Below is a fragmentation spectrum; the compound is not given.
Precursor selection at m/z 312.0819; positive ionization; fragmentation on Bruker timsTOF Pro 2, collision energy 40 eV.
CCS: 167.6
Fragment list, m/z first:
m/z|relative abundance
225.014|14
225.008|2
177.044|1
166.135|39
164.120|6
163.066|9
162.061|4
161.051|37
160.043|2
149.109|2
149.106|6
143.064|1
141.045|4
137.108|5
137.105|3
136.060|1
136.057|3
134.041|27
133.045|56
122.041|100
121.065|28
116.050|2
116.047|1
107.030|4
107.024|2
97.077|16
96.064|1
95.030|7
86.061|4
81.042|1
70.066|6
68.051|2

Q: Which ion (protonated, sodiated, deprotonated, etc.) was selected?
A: [M+H]+
Q: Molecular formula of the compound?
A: C13H14FN3O3S
Q: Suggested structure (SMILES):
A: c1cccc(-n2cc(S(=O)(=O)N3CCC(O)C3)cn2)c1F
